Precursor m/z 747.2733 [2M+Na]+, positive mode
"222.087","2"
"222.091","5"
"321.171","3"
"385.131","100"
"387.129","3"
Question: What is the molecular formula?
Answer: C17H22N4O3S
Question: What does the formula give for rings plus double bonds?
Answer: 9
Question: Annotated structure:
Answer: O=S(=O)(CC1CCCCO1)Nc1ccccc1-c1nc(C2CC2)n[nH]1
Question: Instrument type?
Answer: Bruker timsTOF Pro 2
Question: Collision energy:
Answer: stepped 20/40/60 eV
Question: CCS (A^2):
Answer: 269.4
